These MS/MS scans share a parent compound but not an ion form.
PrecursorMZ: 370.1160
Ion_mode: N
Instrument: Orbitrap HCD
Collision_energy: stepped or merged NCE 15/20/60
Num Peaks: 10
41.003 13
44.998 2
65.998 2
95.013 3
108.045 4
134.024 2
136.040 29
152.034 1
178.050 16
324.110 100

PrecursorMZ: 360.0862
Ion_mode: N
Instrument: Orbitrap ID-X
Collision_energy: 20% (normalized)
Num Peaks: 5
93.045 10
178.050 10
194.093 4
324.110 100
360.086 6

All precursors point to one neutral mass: 325.1178 from 370.1160 as [M+HCOO]-; 325.1168 from 360.0862 as [M+Cl]-.
Formula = C16H15N5O3
Fragments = from the [M+HCOO]- precursor, 324.110 C16H14N5O3-, 108.045 C6H6NO-, 41.003 C2HO-
Name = N-(2H-1,3-BENZODIOXOL-5-YL)-3-({IMIDAZO[1,2-A]PYRAZIN-3-YL}AMINO)PROPANAMIDE
Smiles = n1cc(NCCC(=O)Nc2ccc3c(c2)OCO3)n2ccncc12
